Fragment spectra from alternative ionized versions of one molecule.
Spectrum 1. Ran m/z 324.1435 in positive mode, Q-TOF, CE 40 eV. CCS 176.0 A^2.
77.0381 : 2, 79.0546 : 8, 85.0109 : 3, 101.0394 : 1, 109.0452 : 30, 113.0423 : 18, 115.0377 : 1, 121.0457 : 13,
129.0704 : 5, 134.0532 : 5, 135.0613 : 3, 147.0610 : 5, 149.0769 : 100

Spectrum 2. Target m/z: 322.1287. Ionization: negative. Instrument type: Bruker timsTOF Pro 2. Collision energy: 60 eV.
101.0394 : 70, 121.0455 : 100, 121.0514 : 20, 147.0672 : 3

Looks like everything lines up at 323.1362 from 324.1435 as [M+H]+, 323.1360 from 322.1287 as [M-H]- neutral.
- Elemental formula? C17H22FNO2S
- Which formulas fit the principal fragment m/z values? from the [M+H]+ precursor, 149.0769 C10H10F+, 121.0457 C8H6F+, 113.0423 C6H9S+, 109.0452 C7H6F+, 79.0546 C6H7+
- Compound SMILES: O=C(NCC1(O)CCSCC1)C1(c2cccc(F)c2)CCC1
